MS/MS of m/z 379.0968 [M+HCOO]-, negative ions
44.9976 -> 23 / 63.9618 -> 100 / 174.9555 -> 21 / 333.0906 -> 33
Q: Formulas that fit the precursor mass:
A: C16H18N2O4S (-0.4 ppm), C19H14F4O (+1.6 ppm), C11H18F4N2O3S (+3.5 ppm), C9H15FN8O3S (+4.2 ppm), C12H25F2O2PS2 (-4.7 ppm); 46 CHNOPSFCl formulas within 5 ppm
Q: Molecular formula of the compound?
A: C16H18N2O4S
Q: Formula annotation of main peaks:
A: 333.0906 C16H17N2O4S-, 63.9618 O2S-
Q: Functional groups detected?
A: amide; aniline nitrogen; sulfonamide; benzene ring; furan
Q: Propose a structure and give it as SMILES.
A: Cc1cc(C(=O)Nc2ccc(N3CCCS3(=O)=O)cc2)c(C)o1
Q: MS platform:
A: Orbitrap ID-X
Q: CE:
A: NCE 20%
